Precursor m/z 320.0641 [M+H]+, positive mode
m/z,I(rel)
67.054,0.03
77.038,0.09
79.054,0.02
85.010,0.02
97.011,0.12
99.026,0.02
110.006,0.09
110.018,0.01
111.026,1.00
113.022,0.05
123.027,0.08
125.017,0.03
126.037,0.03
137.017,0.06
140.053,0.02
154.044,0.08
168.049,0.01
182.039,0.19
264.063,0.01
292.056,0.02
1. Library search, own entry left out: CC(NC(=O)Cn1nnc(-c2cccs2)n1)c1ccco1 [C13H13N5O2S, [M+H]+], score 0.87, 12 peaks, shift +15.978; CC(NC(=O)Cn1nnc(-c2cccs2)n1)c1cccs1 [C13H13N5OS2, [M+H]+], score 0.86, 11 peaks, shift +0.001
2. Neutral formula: C13H13N5OS2
3. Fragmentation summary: 126.037 C6H8NS+; 111.026 C6H7S+; 97.011 C5H5S+
4. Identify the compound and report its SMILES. O=C(Cn1nnc(-c2cccs2)n1)NCCc1cccs1
5. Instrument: Bruker timsTOF Pro 2
6. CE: 20/40/60 eV combined
7. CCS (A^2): 176.9
